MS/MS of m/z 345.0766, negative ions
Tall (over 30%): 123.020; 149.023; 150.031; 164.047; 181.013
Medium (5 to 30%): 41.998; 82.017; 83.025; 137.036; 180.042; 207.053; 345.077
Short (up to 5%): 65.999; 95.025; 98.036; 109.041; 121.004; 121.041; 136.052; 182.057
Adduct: [M-H]-
Neutral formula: C16H15ClN4O3
Formula, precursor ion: C16H14ClN4O3-
Formula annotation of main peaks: 207.053 C8H7N4O3-; 180.042 C7H6N3O3-; 164.047 C7H6N3O2-; 150.031 C6H4N3O2-; 121.004 C5HN2O2-; 41.998 CNO-
Assigned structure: Cc1noc2ncn(CC(=O)NCCc3ccccc3Cl)c(=O)c12
Title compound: N-[2-(2-CHLOROPHENYL)ETHYL]-2-{3-METHYL-4-OXO-4H,5H-[1,2]OXAZOLO[5,4-D]PYRIMIDIN-5-YL}ACETAMIDE
Instrument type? Orbitrap ID-X
Energy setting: NCE 30
